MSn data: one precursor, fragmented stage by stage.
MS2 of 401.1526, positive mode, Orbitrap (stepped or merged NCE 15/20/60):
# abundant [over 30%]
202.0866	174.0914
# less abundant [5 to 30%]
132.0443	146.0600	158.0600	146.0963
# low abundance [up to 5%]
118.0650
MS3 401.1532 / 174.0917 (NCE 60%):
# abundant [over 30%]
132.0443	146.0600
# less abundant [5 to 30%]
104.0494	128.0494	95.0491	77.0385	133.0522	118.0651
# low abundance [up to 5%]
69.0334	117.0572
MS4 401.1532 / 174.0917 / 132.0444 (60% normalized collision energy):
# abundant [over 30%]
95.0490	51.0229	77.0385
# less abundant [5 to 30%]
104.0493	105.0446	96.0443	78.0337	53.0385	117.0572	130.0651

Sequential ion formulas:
C21H25N2O4S+, minus C10H13NO3S gives C11H12NO+, minus C3H6 gives C8H6NO+
Adduct	[M+H]+
Formula	C21H24N2O4S
Smiles	CC(C)c1cccc(S(=O)(=O)NC(=O)CCC2Cc3ccccc3NC2=O)c1
